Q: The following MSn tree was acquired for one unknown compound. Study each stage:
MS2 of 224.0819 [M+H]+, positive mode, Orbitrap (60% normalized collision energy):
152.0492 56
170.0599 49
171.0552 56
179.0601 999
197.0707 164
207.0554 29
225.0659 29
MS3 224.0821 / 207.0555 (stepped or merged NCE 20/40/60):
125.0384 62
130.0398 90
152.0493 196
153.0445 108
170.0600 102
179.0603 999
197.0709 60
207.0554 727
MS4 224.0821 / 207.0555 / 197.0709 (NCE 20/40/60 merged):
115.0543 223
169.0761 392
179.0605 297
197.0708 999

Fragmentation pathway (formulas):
C13H10N3O+, minus H3N gives C13H7N2O+
Which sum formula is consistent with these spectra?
C13H9N3O
Best-matching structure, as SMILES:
NC(=O)c1cccc2nc3ccccc3nc12
Q: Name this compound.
phenazine-1-carboxamide
